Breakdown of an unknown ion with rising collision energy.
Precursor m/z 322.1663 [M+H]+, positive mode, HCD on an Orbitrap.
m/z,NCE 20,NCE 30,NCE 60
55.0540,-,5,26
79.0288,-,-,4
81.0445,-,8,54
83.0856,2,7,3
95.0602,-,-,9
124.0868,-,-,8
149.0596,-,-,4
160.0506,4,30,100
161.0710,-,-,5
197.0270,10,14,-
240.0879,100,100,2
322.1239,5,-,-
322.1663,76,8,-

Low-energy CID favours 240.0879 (C12H10N5O+), whereas high-energy CID favours 160.0506 (C8H6N3O+).
Anyone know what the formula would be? C18H19N5O
Output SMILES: O=C(Nc1nc2ccccc2n1C1CCCCC1)c1ccncn1
